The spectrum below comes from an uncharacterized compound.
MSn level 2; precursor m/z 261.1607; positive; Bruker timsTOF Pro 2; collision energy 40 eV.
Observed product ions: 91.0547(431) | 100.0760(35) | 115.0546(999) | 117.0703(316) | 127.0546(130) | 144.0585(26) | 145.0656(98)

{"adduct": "[M+H]+", "formula": "C15H20N2O2", "smiles": "C#CCOc1ccccc1CNC(=O)N(C)C(C)C"}
